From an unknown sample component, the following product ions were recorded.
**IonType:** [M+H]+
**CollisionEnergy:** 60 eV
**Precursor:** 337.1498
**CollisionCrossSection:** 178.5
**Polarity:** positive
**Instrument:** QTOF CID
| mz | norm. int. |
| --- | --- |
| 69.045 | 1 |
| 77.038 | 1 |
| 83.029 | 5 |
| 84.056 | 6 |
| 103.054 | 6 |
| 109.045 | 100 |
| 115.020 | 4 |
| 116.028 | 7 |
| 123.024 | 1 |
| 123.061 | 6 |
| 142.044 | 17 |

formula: C16H21FN4OS
smiles: c1cccc(F)c1C(C)(C)CNC(=O)C(C)Sc1nncn1C
